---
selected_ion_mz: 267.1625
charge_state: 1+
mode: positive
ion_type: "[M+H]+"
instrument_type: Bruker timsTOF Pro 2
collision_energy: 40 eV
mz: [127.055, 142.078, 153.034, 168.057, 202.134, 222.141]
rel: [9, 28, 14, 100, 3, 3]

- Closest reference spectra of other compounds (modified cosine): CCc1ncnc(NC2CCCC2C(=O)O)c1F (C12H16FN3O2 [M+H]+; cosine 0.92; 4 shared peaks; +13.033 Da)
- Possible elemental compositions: C10H20F2N4O2 (-0.8 ppm), C11H24FN2O2P (-2.7 ppm), C13H19FN4O (+3.5 ppm), C10H23FN4OS (-9.2 ppm); 12 CHNOPSFCl formulas within 10 ppm
- Write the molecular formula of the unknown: C13H19FN4O
- Write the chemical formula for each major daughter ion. 142.078 C6H9FN3+
- Fragment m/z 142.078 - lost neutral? C7H11NO
- Groups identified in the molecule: amide, pyrimidine, aryl fluoride
- Annotated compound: 2-[(6-ethyl-5-fluoropyrimidin-4-yl)amino]cyclohexane-1-carboxamide
- Any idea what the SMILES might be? CCc1ncnc(NC2CCCCC2C(N)=O)c1F
